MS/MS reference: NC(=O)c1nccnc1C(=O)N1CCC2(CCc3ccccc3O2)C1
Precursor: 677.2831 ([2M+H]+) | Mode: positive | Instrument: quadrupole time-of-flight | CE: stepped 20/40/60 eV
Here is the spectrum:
Dominant: 322.1187 [C18H16N3O3+]	339.1458 [C18H19N4O3+]
Intermediate: 145.0662 [C10H9O+]	294.0856 [C16H12N3O3+]
Minor: 107.0499 [C7H7O+]	150.0308 [C6H4N3O2+]	173.0981 [C12H13O+]
CCS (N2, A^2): 261.0
